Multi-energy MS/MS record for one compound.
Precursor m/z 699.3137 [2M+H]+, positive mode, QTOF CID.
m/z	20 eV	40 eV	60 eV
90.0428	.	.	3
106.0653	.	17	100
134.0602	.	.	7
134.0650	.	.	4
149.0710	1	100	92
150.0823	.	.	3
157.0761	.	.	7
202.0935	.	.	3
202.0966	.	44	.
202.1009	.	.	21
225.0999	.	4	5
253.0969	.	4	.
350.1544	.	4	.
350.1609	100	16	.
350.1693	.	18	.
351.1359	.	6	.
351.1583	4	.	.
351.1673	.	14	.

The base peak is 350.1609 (C19H20N5O2+) when the collision energy is low and 106.0653 (C7H8N+) when it is high.
- Elemental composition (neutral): C19H19N5O2
- Any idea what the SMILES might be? NC(=O)Nc1ccc(CNC(=O)C(c2ccccc2)n2cccn2)cc1
